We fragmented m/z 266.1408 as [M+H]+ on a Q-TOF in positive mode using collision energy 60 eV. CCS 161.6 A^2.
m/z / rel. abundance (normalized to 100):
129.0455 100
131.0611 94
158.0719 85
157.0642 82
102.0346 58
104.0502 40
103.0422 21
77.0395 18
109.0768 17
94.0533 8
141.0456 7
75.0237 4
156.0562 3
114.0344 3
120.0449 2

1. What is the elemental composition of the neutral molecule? C15H15N5
2. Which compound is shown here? 4-{1-methyl-1H,4H,5H,6H,7H-imidazo[4,5-c]pyridin-5-yl}quinazoline
3. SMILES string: Cn1cnc2c1CCN(c1ncnc3ccccc13)C2
